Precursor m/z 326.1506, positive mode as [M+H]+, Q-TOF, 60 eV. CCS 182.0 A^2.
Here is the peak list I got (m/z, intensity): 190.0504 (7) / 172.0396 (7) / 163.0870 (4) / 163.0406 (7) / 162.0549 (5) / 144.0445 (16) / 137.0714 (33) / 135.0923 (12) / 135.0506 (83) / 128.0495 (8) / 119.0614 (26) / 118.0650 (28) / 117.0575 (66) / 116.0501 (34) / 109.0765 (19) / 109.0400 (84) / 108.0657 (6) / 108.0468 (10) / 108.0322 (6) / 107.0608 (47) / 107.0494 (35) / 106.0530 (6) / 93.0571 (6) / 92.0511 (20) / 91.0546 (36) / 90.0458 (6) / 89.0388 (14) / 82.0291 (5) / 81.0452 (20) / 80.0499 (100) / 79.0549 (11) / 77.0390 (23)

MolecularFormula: C18H19N3O3. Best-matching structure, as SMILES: CCn1cc(C(=O)N2Cc3ccc(C(=O)O)cc3C2)c(C2CC2)n1.
